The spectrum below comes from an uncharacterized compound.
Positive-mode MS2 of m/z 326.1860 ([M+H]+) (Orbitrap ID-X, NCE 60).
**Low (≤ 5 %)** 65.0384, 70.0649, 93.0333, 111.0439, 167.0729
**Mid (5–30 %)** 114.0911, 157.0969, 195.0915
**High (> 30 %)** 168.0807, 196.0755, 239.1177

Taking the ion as [M+H]+, the neutral mass is 326.1860 - 1.0073 = 325.1787 Da.
Filtering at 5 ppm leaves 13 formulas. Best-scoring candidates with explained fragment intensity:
C9H21F2N9O2 +0.3 ppm, 56%
C19H23N3O2 -0.9 ppm, 100%
C10H25FN7O2P -1.3 ppm, 97%
C12H20FN9O +3.8 ppm, 56%
Scoring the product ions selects C19H23N3O2 (mass error -0.9 ppm, RDBE 10).
So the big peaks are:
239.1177 C15H15N2O+, loss of morpholine (C4H9NO)
196.0755 C13H10NO+, loss of C6H14N2O
195.0915 C13H11N2+, loss of C6H13NO2
168.0807 C12H10N+, loss of C7H14N2O2
114.0911 C6H12NO+, loss of C13H12N2O
What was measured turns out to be c1ccccc1N(C(=O)NCCN1CCOCC1)c1ccccc1, i.e. C19H23N3O2.
